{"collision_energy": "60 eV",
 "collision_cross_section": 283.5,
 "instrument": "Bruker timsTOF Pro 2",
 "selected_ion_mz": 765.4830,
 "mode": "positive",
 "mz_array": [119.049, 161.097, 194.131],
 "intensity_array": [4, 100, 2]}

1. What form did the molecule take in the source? [2M+H]+
2. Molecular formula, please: C22H30N4O2
3. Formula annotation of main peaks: 161.097 C11H13O+, 119.049 C8H7O+
4. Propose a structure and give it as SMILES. Cc1c(C2C(CNCc3cccc4c3OC(C)(C)C4)CC(=O)N2C)cnn1C
